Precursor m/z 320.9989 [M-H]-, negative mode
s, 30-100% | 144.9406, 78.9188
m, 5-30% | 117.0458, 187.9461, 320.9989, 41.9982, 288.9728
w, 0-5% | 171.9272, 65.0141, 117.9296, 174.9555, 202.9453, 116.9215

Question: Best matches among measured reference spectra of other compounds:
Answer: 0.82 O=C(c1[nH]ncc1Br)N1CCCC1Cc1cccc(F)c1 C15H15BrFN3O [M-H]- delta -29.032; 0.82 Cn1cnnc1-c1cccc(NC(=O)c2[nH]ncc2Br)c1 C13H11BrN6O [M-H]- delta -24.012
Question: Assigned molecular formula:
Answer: C12H11BrN4O2
Question: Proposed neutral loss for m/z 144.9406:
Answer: C9H8N2O2
Question: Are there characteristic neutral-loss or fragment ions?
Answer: 78.9188 = bromide, 41.9982 = cyanate
Question: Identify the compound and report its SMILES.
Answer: COc1ccccc1C=NNC(=O)c1[nH]ncc1Br
Question: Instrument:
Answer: Orbitrap ID-X, MSn scans merged into one pseudo-MS2
Question: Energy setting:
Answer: stepped or merged NCE 20/30/40/60
